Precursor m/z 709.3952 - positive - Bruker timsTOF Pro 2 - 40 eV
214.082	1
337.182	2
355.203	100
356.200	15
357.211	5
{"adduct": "[2M+H]+", "neutral_mass": "354.1943", "formula": "C21H26N2O3", "precursor_ion": "C42H53N4O6+"}
